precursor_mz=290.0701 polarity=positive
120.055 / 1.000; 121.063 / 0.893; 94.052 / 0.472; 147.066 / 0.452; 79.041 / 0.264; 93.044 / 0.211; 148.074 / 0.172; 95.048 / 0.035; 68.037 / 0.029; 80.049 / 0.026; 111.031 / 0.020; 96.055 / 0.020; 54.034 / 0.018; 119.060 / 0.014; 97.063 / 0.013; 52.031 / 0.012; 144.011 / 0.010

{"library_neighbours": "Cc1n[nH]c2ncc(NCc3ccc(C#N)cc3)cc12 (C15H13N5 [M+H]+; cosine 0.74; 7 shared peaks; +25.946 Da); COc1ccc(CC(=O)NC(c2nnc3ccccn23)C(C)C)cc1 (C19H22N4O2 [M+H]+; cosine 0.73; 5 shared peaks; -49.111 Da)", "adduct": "[M+H]+", "neutral_mass": "289.0633", "candidate_formulas": "C11H13ClFN3O3 (-0.4 ppm), C12H11N5O2S (-1.8 ppm), C12H17ClNO3P (-2.2 ppm); 20 CHNOPSFCl formulas within 5 ppm", "formula": "C12H11N5O2S", "fragments": "148.074 C7H8N4+, 147.066 C7H7N4+, 120.055 C6H6N3+, 79.041 C5H5N+", "rdbe": "10", "smiles": "Cc1cnn2cc(NS(=O)(=O)c3cccnc3)cnc12", "instrument": "Orbitrap ID-X", "collision_energy": "NCE 60%"}
